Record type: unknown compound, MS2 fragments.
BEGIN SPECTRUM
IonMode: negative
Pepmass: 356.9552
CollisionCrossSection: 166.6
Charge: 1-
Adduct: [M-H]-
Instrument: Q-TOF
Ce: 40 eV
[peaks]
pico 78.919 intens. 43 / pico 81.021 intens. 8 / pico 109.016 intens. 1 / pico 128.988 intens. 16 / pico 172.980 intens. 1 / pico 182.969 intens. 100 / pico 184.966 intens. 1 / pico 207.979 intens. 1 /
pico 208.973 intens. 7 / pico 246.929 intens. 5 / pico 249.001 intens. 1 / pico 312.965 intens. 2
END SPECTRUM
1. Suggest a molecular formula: C12H11BrN2O4S
2. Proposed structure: Cc1cc(NS(=O)(=O)c2c[nH]c(C(=O)O)c2)ccc1Br
